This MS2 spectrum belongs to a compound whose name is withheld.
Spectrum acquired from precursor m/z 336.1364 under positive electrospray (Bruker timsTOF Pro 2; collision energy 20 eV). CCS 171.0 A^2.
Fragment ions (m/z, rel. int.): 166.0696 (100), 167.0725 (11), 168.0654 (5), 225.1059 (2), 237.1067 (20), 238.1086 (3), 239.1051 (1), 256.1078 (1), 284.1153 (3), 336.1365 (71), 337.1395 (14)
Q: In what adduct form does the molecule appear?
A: [M+H]+
Q: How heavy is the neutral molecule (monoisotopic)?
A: 335.1279
Q: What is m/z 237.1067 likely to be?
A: C12H17N2OS+
Q: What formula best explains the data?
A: C14H20F3N3OS
Q: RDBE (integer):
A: 5
Q: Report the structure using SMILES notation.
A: CC(NC(=O)CCNCC(F)(F)F)c1nc2c(s1)CCCC2
